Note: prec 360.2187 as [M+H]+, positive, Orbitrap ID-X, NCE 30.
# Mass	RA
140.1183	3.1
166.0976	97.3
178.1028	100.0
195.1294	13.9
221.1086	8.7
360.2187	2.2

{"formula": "C19H26FN5O", "precursor_ion": "C19H27FN5O+", "smiles": "CCn1nc(C)c(NC(=O)NC2CCCN(c3ccccc3F)C2)c1C"}
